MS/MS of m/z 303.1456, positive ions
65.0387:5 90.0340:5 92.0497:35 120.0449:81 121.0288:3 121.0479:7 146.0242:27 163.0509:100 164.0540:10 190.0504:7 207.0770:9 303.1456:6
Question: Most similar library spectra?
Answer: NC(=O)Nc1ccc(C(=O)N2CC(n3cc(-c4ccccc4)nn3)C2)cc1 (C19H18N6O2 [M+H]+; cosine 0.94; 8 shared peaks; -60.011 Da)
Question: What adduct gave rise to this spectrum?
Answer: [M+H]+
Question: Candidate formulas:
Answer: C8H24ClN6O2P (-1.2 ppm), C15H18N4O3 (+1.4 ppm), C15H26O2S2 (+3.0 ppm), C10H18F4N4O2 (+5.7 ppm), C12H24F2O4S (+6.6 ppm); 33 CHNOPSFCl formulas within 10 ppm
Question: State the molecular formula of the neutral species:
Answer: C15H18N4O3
Question: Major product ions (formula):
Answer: 163.0509 C8H7N2O2+; 120.0449 C7H6NO+; 92.0497 C6H6N+
Question: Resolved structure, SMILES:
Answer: Cc1cc(C)n(CCOC(=O)c2ccc(NC(N)=O)cc2)n1
Question: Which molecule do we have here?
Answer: 2-(3,5-dimethyl-1H-pyrazol-1-yl)ethyl 4-(carbamoylamino)benzoate
Question: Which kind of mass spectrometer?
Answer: Bruker timsTOF Pro 2
Question: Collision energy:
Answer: stepped 20/40/60 eV
Question: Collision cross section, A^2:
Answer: 175.7
